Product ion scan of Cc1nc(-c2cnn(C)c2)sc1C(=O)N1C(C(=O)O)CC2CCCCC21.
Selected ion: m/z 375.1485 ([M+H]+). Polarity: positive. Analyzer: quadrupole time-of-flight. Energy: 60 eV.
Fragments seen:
mz,intensity
81.071,6
108.057,27
112.022,9
124.112,6
125.017,100
139.033,13
165.036,7
178.044,16
180.060,27
206.039,16
223.065,5
224.049,9
CCS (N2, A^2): 192.3
